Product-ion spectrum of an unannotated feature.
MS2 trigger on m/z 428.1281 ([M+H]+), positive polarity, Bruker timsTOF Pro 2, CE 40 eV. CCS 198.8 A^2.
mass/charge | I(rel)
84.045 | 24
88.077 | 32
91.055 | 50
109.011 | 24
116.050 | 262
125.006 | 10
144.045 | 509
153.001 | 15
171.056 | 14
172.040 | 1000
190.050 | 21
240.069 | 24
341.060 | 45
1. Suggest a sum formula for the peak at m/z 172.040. C10H6NO2+
2. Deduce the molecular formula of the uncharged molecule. C21H21N3O5S
3. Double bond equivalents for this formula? 13
4. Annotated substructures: amide, phenol, sulfonamide, benzene ring, pyridine, morpholine
5. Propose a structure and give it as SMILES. O=C(NCc1ccccc1S(=O)(=O)N1CCOCC1)c1cc(O)nc2ccccc12
